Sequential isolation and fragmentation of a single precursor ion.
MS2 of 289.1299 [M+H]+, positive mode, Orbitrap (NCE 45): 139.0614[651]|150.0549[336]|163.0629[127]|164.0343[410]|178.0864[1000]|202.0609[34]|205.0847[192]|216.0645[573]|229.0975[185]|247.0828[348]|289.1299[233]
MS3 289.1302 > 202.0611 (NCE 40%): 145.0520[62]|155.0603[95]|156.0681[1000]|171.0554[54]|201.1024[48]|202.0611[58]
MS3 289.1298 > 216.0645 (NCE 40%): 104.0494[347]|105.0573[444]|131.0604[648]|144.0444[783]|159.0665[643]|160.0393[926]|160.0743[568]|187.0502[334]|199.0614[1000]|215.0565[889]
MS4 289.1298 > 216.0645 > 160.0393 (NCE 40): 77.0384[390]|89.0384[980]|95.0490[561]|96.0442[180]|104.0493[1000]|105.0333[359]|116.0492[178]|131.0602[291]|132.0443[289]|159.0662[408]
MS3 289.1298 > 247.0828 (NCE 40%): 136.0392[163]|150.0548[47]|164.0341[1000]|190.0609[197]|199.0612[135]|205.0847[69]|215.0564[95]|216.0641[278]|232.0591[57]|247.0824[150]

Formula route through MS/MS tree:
C14H17N4O3+ -(C3H6)-> C11H11N4O3+
Question: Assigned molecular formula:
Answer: C14H16N4O3
Question: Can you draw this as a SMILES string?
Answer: Cn1nncc1C(=O)N1CC(C)Oc2ccc(OC)cc21
